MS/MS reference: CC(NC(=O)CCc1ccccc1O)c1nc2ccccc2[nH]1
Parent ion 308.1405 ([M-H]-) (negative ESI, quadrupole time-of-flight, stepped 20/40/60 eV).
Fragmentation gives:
117.0461,24
119.0505,5
143.0609,11
144.0688,4
147.0448,12
160.0880,100
164.0715,6
308.1403,43
